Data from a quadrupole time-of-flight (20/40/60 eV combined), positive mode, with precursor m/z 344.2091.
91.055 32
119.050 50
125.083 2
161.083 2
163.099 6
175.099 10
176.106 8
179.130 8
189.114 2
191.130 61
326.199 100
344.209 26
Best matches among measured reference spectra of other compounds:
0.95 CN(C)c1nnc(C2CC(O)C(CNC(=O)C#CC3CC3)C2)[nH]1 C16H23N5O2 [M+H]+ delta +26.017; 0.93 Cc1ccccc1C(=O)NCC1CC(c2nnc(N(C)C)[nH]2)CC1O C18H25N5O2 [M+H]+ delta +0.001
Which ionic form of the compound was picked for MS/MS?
[M+H]+
Which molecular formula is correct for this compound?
C18H25N5O2
Fragmentation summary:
326.199 C18H24N5O+, 191.130 C10H15N4+, 179.130 C9H15N4+, 176.106 C11H14NO+, 175.099 C9H11N4+, 163.099 C8H11N4+, 119.050 C8H7O+, 91.055 C7H7+
Elucidated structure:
n1nc(C2CC(O)C(CNC(=O)c3cccc(C)c3)C2)[nH]c1N(C)C
